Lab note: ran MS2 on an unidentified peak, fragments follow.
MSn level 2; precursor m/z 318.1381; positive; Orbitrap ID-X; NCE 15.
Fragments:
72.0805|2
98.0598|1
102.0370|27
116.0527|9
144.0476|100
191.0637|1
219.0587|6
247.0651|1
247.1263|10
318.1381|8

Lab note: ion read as [M+H]+, so M = 318.1381 - 1.0073 = 317.1308 Da.
20 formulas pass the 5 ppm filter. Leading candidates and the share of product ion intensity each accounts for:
C15H19N5OS -0.7 ppm, 100%
C10H19F4N5S +3.4 ppm, 30%
C14H23NO5S +3.6 ppm, 89%
C12H20FN5O2S -4.3 ppm, 96%
Fragment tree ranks C15H19N5OS first (-0.7 ppm, RDBE 9).
Assigned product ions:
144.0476 C6H10NOS+, loss of C9H10N4
116.0527 C5H10NS+, loss of C10H10N4O
102.0370 C4H8NS+, loss of C11H12N4O
Rough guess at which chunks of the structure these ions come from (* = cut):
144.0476 *SCC(=O)N1CCCC1
With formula C15H19N5OS, the structure that explains the spectrum is Cc1ccc(-n2nnnc2SCC(=O)N2CCCC2)cc1C.
